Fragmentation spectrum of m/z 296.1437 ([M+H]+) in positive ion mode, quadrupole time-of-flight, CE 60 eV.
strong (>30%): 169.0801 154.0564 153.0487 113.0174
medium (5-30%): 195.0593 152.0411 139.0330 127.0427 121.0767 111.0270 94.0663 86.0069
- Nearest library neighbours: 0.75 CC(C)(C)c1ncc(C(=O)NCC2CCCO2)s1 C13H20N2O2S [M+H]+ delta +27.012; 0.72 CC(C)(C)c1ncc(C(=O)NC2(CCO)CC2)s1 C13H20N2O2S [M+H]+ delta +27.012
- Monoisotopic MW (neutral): 295.1354
- From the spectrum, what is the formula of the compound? C14H21N3O2S
- Exercise: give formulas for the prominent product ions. 169.0801 C8H13N2S+, 154.0564 C7H10N2S+, 113.0174 C4H5N2S+
- Inferred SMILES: CC1OCCC1NC(=O)Nc1nc2c(s1)CCC2(C)C
- What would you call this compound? 1-{4,4-dimethyl-4H,5H,6H-cyclopenta[d][1,3]thiazol-2-yl}-3-[(2R,3R)-2-methyloxolan-3-yl]urea
